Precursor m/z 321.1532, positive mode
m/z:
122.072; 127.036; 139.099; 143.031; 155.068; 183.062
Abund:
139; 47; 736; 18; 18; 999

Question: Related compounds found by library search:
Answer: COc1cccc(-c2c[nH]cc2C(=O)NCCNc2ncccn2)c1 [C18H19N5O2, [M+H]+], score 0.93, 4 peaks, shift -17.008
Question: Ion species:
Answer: [M+H]+
Question: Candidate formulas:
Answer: C8H20ClF3N8 (+2.4 ppm), C16H18F2N4O (+3.3 ppm), C16H26F2S2 (+4.8 ppm), C13H25ClN4OS (+6.8 ppm); 34 CHNOPSFCl formulas within 10 ppm
Question: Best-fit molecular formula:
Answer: C16H18F2N4O
Question: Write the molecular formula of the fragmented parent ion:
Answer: C16H19F2N4O+
Question: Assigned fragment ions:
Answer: 183.062 C10H9F2O+, 127.036 C7H5F2+
Question: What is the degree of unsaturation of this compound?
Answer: 9
Question: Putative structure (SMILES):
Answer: Fc1cc(F)c2c(c1)OCCCC2NCc1nc(C2CC2)n[nH]1
Question: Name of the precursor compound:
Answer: N-[(3-cyclopropyl-1H-1,2,4-triazol-5-yl)methyl]-6,8-difluoro-2,3,4,5-tetrahydro-1-benzoxepin-5-amine
Question: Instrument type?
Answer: Bruker timsTOF Pro 2
Question: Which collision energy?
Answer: 20 eV
Question: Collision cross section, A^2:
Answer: 174.2
